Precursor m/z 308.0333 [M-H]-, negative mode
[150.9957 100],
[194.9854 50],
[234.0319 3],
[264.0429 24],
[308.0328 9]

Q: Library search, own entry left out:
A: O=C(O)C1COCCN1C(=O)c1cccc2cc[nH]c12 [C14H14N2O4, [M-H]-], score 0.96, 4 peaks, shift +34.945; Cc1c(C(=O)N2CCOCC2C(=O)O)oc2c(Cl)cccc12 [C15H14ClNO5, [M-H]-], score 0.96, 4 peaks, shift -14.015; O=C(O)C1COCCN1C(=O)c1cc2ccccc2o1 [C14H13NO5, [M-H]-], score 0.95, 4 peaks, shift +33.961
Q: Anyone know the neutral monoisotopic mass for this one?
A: 309.0404
Q: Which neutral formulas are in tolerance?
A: C14H12ClNO5 (+0.6 ppm), C8H12F4NO5P (+5.4 ppm), C18H9F2NS (-5.8 ppm), C13H9F2N3O2S (+7.2 ppm), C10H8ClN7O3 (+9.3 ppm); 73 CHNOPSFCl formulas within 10 ppm
Q: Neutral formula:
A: C14H12ClNO5
Q: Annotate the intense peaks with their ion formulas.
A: 264.0429 C13H11ClNO3-, 150.9957 C8H4ClO-
Q: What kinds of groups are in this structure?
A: carboxylic acid, amide, benzene ring, morpholine, furan, aryl chloride
Q: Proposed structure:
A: O=C(O)C1COCCN1C(=O)c1cc2cc(Cl)ccc2o1
Q: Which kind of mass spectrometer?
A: Bruker timsTOF Pro 2
Q: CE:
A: 20 eV
Q: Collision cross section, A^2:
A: 172.7
